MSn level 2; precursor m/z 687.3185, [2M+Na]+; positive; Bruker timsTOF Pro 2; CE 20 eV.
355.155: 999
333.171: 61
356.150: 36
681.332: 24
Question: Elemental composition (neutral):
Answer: C17H21FN4O2
Question: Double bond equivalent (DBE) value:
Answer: 9
